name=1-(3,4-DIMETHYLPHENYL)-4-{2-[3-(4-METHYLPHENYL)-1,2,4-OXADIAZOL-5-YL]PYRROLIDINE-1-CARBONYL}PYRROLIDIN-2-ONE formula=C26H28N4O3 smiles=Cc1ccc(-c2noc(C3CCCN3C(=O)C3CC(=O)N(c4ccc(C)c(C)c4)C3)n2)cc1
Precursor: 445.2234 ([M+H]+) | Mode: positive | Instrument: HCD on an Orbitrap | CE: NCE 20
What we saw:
|m/z|intensity|Annotation|
|:-:|:-:|:-:|
|312.134|1000|C17H18N3O3+|
|134.096|634|C9H12N+|
|445.223|438|C26H29N4O3+|
|285.160|318|C17H21N2O2+|
|70.065|238|C4H8N+|
|137.083|111||
|98.059|45|C5H8NO+|
|152.070|39|C8H10NO2+|
